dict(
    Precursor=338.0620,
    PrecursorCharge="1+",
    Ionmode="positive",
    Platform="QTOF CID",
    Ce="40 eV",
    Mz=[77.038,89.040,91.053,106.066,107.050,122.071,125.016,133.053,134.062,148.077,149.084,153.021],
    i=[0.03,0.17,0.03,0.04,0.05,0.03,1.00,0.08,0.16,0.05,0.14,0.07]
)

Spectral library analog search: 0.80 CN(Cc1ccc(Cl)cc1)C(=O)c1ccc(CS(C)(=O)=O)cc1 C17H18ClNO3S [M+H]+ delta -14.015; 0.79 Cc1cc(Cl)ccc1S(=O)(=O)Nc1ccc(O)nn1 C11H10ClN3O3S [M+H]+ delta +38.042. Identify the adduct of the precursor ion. [M+H-CH3OH]+. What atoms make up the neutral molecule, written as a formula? C17H20ClNO4S. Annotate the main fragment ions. 149.084 C9H11NO+; 148.077 C9H10NO+; 133.053 C8H7NO+; 125.016 C7H6Cl+; 107.050 C7H7O+; 106.066 C7H8N+; 91.053 C7H7+; 89.040 C7H5+. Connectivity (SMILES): COCC(NS(=O)(=O)c1cc(C)ccc1Cl)c1cccc(OC)c1.
